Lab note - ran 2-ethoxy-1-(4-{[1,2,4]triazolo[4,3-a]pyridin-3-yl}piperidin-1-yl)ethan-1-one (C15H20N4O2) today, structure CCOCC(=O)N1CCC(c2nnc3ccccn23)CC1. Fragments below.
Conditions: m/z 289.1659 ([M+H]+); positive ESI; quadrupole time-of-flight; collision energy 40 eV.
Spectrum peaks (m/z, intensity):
strong (>30%): 96.082 243.125 203.130 152.108
medium (5-30%): 120.057 82.066 93.046 231.161 186.104 124.077 201.114 172.088 146.073 162.067 94.066 158.073 261.135 231.125
weak (<5%): 107.061 176.119
CCS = 162.8
